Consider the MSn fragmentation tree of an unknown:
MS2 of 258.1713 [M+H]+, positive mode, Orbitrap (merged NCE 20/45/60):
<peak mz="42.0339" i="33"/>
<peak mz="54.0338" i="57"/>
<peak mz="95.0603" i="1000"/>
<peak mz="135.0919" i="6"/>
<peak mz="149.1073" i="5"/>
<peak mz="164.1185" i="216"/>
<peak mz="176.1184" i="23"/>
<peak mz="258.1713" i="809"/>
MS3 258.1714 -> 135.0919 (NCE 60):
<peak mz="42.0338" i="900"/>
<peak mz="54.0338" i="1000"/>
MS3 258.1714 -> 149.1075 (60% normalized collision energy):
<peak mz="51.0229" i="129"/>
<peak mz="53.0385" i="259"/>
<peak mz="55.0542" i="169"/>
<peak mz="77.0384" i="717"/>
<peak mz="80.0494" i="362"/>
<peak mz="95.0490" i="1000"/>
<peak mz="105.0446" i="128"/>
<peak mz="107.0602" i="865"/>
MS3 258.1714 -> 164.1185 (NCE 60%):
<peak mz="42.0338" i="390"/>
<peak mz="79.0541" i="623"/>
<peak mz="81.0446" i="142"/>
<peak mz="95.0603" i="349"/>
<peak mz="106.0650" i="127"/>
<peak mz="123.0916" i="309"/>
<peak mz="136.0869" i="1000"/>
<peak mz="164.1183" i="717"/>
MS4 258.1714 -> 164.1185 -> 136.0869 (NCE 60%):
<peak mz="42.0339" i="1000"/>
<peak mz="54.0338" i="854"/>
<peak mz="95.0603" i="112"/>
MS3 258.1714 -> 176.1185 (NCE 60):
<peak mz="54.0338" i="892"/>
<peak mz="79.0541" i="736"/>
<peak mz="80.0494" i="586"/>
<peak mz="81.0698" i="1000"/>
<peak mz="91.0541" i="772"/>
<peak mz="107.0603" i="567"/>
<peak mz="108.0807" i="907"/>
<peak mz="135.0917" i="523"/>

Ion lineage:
C14H20N5+ -(C6H9N3)-> C8H11N2+
C14H20N5+ -(C5H7N3)-> C9H13N2+
C14H20N5+ -(C5H6N2)-> C9H14N3+ -(C2H4)-> C7H10N3+
C14H20N5+ -(C4H6N2)-> C10H14N3+
Q: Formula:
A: C14H19N5
Q: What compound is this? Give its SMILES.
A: Cc1nc2c(c(NCc3cnn(C)c3)n1)CCCC2
